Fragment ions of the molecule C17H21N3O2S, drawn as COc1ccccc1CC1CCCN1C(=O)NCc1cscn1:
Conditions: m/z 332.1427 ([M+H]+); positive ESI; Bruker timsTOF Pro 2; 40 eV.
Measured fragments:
91.055 26 C7H7+
93.070 8 C7H9+
98.006 13 C4H4NS+
110.061 5 C6H8NO+
121.065 100 C8H9O+
135.045 4
147.081 10 C10H11O+
175.111 10 C12H15O+
190.123 8 C12H16NO+
192.139 9 C12H18NO+
200.107 12 C13H14NO+
218.118 97 C13H16NO2+
